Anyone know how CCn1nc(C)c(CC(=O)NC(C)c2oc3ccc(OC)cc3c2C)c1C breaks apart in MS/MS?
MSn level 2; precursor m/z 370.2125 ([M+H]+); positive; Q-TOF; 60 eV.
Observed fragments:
MAJOR: 109.077, 137.108
MODERATE: 146.073, 161.060, 174.069, 189.092
CCS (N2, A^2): 186.8
